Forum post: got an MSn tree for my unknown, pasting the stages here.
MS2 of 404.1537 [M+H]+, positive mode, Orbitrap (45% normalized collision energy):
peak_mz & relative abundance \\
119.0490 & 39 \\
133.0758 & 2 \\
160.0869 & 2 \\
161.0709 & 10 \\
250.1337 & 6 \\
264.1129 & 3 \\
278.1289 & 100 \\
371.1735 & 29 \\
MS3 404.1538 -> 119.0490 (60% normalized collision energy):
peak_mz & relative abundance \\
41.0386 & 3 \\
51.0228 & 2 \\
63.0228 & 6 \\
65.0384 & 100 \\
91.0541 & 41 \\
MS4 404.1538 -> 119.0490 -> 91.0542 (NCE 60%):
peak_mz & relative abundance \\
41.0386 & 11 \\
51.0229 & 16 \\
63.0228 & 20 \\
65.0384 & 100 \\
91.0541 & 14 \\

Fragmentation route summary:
C22H22N5OS+ -(C14H15N5S)-> C8H7O+ -(CO)-> C7H7+
formula: C22H21N5OS
smiles: Cc1ccc(C(=O)Nc2ccc3c(c2)nc(CSc2nccc(C)n2)n3C)cc1
